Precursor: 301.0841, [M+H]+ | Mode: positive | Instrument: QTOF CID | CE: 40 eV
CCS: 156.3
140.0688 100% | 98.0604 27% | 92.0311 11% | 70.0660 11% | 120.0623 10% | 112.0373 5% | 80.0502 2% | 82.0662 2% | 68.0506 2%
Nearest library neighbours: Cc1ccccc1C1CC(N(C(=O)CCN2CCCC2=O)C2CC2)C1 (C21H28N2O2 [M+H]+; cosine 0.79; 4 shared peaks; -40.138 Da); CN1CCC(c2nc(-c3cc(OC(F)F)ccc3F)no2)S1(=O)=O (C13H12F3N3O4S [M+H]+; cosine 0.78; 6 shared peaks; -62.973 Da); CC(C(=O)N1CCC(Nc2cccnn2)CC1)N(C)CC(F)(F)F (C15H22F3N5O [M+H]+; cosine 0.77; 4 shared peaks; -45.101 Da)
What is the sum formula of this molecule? C10H15F3N2O3S
Identify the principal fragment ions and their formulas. 140.0688 C5H9F3N+; 120.0623 C5H8F2N+; 98.0604 C5H8NO+; 92.0311 C3H4F2N+; 70.0660 C4H8N+
Identify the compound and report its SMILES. CN1CCC(C(=O)N(CC(F)(F)F)C2CC2)S1(=O)=O
